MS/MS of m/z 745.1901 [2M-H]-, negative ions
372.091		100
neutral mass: 373.0984
formula: C19H19NO5S
fragments: 372.091 C19H18NO5S-
instrument: Bruker timsTOF Pro 2
collision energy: 20 eV
ccs: 262.7
